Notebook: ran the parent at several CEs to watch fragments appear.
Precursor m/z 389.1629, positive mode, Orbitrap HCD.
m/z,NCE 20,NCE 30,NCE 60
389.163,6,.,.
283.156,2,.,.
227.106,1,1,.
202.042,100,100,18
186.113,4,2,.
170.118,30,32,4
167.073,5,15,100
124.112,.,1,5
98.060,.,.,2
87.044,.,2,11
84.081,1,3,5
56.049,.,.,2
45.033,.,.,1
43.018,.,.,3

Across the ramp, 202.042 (C12H9ClN+) is the base peak at the low end and 167.073 (C12H9N+) at the high end.
- In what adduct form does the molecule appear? [M+H]+
- Which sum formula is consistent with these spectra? C21H25ClN2O3
- Class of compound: Benzylethers
- Best-matching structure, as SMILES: O=C(O)CCCN1CCC(OC(c2ccc(Cl)cc2)c2ccccn2)CC1
- Identify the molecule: Bepotastine
